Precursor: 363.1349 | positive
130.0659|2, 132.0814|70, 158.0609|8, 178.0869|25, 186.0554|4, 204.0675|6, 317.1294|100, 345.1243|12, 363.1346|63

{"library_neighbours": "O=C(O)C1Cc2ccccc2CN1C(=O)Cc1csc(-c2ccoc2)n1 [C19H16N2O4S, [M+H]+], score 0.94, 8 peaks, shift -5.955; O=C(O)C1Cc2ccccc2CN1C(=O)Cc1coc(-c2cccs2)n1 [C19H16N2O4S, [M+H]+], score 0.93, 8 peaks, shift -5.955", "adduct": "[M+H]+", "candidate_formulas": "C21H18N2O4 (+2.7 ppm), C10H24ClFN6O3S (-7.4 ppm), C14H23FN4O2S2 (+8.2 ppm); 106 CHNOPSFCl formulas within 10 ppm", "formula": "C21H18N2O4", "fragments": "317.1294 C20H17N2O2+, 178.0869 C10H12NO2+, 132.0814 C9H10N+", "neutral_losses": "CH2O2 (formic acid (or H2O + CO)) to 317.1294", "smiles": "c1cccc2c1CC(C(=O)O)N(C(=O)Cc1coc(-c3ccccc3)n1)C2", "instrument": "Bruker timsTOF Pro 2", "collision_energy": "20 eV", "ccs": "182.4"}
